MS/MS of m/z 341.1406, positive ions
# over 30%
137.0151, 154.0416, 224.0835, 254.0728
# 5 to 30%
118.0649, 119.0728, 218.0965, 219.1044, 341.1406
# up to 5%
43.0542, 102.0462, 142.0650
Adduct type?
[M+H]+
What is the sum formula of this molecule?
C20H21ClN2O
Which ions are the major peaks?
254.0728 C16H13ClN+; 224.0835 C12H15ClNO+; 219.1044 C16H13N+; 218.0965 C16H12N+; 154.0416 C8H9ClN+; 137.0151 C8H6Cl+; 119.0728 C8H9N+; 118.0649 C8H8N+
Which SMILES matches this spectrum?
CC(C)C(=O)NCC(c1ccccc1Cl)c1c[nH]c2ccccc12
Instrument:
Orbitrap ID-X
Which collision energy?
stepped or merged NCE 15/20/60
